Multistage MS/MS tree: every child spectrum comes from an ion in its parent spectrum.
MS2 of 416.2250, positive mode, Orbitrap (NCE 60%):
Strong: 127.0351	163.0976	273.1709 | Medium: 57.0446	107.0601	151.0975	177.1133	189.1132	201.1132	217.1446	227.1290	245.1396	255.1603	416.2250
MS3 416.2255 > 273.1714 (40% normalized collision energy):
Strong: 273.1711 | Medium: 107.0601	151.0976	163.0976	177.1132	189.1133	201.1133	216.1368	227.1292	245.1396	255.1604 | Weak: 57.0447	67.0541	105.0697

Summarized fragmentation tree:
C22H28F2N5O+ -(C7H7F2N)-> C15H21N4O+
{"adduct": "[M+H]+", "formula": "C22H27F2N5O", "smiles": "O=C(CCC1CCN(c2cc(NC3CC3)ncn2)CC1)NCc1cc(F)ccc1F", "name": "3-{1-[6-(CYCLOPROPYLAMINO)PYRIMIDIN-4-YL]PIPERIDIN-4-YL}-N-[(2,5-DIFLUOROPHENYL)METHYL]PROPANAMIDE"}
